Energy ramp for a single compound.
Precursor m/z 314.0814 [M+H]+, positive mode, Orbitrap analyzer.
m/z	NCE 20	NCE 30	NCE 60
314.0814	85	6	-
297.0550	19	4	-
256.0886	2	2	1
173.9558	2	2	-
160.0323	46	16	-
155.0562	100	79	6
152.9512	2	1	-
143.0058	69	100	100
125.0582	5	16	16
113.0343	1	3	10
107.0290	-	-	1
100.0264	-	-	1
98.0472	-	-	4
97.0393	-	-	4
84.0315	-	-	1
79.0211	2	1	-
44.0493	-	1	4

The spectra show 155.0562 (C5H7N4O2+) as the strongest signal at low energy, with 143.0058 (C7H5ClF+) taking its place at high energy.
- Assigned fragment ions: 297.0550 C12H11ClFN4O2+, 160.0323 C7H8ClFN+, 155.0562 C5H7N4O2+, 143.0058 C7H5ClF+
- Molecular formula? C12H13ClFN5O2
- Structure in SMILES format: o1nc(N)c(C(=O)NCCNCc2c(F)cccc2Cl)n1
